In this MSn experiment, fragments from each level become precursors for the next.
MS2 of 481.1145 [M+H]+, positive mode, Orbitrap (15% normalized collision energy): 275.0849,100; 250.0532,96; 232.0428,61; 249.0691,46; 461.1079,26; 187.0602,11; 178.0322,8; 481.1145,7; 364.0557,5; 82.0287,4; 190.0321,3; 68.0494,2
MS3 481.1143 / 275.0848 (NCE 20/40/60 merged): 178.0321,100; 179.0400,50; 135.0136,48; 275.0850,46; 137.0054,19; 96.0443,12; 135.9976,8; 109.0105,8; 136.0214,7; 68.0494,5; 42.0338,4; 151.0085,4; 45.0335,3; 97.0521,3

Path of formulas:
C21H20F3N4O4S+, minus C7H5F3N2O2 gives C14H15N2O2S+
Question: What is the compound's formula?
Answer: C21H19F3N4O4S
Question: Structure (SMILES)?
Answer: Cc1cc(CSc2ccccc2C(=O)NCCNc2ccc(C(F)(F)F)cc2[N+](=O)[O-])on1
